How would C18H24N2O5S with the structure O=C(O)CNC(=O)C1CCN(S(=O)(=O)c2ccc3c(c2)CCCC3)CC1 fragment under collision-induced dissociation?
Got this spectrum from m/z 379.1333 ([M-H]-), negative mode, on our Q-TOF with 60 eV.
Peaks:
# S (>30%)
146.098 195.048 210.059
# M (5-30%)
74.025 79.981 131.086
# W (<5%)
141.102 144.081
CCS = 181.7
